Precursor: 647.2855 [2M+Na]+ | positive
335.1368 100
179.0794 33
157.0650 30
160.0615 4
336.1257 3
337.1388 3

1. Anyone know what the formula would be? C18H20N2O3
2. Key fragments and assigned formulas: 335.1368 C18H20N2NaO3+, 179.0794 C7H12N2NaO2+, 157.0650 C11H9O+
3. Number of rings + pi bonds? 10
4. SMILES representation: O=C(CN1CCCCC1=O)NC(c1ccccc1)c1ccco1
5. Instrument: Bruker timsTOF Pro 2
6. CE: 60 eV
7. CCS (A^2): 253.6
